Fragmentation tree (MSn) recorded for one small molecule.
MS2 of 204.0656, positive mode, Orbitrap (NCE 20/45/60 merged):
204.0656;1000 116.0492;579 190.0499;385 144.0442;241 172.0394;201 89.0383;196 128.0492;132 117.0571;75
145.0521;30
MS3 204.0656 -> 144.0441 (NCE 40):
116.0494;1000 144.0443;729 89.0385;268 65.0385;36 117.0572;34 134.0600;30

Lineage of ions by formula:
C11H10NO3+ -(C2H4O2)-> C9H6NO+
ADDUCT	[M+H]+
FORMULA	C11H9NO3
SMILES	COc1c(C(=O)O)cnc2ccccc12
NAME	4-methoxyquinoline-3-carboxylic acid
